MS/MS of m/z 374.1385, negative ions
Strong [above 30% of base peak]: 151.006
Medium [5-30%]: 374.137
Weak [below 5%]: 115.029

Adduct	[M-H]-
Neutral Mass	375.1462
Formula	C18H22ClN5O2
Rdbe	10
Smiles	CN1CCC(N2CCC(NC(=O)c3n[nH]c4ccc(Cl)cc34)CC2)C1=O
Name	5-chloro-N-[1-(1-methyl-2-oxopyrrolidin-3-yl)piperidin-4-yl]-1H-indazole-3-carboxamide
Instrument	Bruker timsTOF Pro 2
Collision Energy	40 eV
Ccs	203.3
